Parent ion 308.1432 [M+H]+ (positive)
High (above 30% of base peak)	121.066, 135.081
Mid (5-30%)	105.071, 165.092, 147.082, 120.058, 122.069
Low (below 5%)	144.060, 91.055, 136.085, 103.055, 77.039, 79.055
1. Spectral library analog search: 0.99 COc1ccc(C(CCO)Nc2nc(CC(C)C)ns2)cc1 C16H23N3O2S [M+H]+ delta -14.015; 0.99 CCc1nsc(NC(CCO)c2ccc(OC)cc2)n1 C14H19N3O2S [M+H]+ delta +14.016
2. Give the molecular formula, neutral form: C15H21N3O2S
3. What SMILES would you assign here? COc1ccc(C(CCO)Nc2nc(C(C)C)ns2)cc1
4. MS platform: Bruker timsTOF Pro 2
5. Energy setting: 40 eV
6. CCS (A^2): 171.0
